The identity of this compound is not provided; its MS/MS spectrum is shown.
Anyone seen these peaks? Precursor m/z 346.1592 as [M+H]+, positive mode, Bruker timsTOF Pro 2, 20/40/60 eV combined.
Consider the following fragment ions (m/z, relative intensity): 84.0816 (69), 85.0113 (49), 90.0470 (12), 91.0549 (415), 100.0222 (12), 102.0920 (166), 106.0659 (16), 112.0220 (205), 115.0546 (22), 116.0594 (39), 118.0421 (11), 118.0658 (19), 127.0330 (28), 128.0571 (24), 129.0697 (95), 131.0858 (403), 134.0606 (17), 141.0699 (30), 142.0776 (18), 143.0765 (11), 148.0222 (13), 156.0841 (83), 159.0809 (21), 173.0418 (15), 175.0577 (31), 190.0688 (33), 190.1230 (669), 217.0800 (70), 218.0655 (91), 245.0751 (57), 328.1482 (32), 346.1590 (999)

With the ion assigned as [M+H]+, the free molecule has mass 346.1592 - 1.0073 = 345.1519.
Mass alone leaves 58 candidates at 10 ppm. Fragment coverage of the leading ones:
C15H24FN3O3S -0.9 ppm, 93%
C18H23N3O2S +2.4 ppm, 98%
C16H28NO3PS -2.4 ppm, 92%
C13H24ClN7S +4.9 ppm, 86%
C11H20FN9OS +6.9 ppm, 95%
Top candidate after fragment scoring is C18H23N3O2S at +2.4 ppm with RDBE 9.
Fragments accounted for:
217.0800 C12H13N2S+, loss of C6H11NO2
190.1230 C12H16NO+, loss of C6H8N2OS
131.0858 C10H11+, loss of C8H13N3O2S
129.0697 C10H9+, loss of C8H15N3O2S
112.0220 C5H6NS+, loss of C13H18N2O2
102.0920 C5H12NO+, loss of C13H12N2OS
91.0549 C7H7+, loss of C11H17N3O2S; benzyl/tropylium
Confirmed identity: N-(4-ethyl-1,3-thiazol-5-yl)-2-(4-hydroxypiperidin-1-yl)-2-phenylacetamide, C18H23N3O2S, C(C(=O)Nc1scnc1CC)(c1ccccc1)N1CCC(O)CC1
Stereoisomers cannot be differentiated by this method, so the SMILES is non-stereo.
